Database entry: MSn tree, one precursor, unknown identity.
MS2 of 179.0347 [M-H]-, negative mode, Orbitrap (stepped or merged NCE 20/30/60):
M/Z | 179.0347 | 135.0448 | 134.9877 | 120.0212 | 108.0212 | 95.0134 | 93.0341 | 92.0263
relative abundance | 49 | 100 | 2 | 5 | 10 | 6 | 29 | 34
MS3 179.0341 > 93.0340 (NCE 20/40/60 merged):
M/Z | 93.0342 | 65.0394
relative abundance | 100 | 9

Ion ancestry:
C9H7O4- -(C3H2O3)-> C6H5O-
{"formula": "C9H8O4", "name": "5-Acetylsalicylic acid", "smiles": "CC(=O)c1ccc(O)c(C(=O)O)c1"}
